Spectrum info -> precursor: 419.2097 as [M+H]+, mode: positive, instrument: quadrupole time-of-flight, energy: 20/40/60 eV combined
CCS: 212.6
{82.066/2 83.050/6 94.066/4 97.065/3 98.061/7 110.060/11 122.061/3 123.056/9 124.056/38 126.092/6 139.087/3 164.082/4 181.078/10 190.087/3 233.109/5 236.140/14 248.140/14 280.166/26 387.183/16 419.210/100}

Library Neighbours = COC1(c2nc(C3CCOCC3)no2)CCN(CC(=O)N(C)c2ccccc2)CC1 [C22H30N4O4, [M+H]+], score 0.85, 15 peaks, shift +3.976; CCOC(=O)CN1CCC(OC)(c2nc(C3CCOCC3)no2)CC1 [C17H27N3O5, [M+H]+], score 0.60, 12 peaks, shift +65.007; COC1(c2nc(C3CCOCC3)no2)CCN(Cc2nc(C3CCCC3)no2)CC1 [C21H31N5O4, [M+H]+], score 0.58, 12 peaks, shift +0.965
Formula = C21H27FN4O4
Groups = amide, methoxy, tertiary amine, benzene ring, piperidine, aryl fluoride
Smiles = COC1(c2nc(C3CCOCC3)no2)CCN(CC(=O)Nc2ccccc2F)CC1
